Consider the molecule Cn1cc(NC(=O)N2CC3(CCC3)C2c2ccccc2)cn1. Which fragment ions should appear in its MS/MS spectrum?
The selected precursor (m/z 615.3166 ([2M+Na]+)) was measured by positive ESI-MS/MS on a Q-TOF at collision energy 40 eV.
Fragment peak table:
Product m/z, int, annotation
319.1508, 100.0, C17H20N4NaO+
247.1550, 3.0, 
223.0610, 3.4, 
124.0530, 18.6, 
